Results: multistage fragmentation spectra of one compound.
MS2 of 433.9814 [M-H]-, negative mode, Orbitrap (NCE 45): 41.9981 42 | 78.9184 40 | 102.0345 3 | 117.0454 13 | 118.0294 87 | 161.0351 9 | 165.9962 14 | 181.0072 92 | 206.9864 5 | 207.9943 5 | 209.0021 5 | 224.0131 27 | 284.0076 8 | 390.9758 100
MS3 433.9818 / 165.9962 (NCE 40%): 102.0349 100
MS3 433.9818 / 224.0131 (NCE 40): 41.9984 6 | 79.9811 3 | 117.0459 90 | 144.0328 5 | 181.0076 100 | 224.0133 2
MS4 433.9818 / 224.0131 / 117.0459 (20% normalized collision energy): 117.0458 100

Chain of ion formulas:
C17H13BrN3O4S-, minus C10H9BrN2O2 gives C7H4NO2S-
C17H13BrN3O4S-, minus C9H7BrO gives C8H6N3O3S-, minus CHNO3S gives C7H5N2-
Q: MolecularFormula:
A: C17H14BrN3O4S
Q: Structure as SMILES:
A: Cc1cc(Br)ccc1CC(=O)NS(=O)(=O)c1cccc(-c2nnco2)c1
